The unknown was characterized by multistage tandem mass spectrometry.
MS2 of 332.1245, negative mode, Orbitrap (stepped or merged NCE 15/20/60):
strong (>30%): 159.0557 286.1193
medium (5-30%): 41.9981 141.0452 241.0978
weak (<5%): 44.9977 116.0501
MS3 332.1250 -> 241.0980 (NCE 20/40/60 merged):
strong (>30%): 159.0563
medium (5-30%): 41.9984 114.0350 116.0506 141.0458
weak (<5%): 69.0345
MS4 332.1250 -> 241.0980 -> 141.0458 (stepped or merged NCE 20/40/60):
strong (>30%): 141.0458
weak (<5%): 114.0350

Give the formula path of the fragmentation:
C16H18N3O5- -(C2H5NO3)-> C14H13N2O2- -(C5H8O2)-> C9H5N2-
Which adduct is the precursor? [M+HCOO]-
What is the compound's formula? C15H17N3O3
Name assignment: 4-hydroxy-1-(1H-indole-7-carbonyl)piperidine-4-carboxamide
Please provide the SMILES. C(N)(=O)C1(O)CCN(C(=O)c2cccc3cc[nH]c23)CC1
